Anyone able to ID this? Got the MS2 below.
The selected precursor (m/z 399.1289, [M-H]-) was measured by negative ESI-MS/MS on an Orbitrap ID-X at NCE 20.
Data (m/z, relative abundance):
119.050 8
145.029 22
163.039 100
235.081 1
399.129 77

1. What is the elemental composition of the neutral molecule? C18H24O10
2. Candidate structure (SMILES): O=C(C=Cc1ccc(O)cc1)OCC(O)COC1OC(CO)C(O)C(O)C1O
3. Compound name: Regaloside A
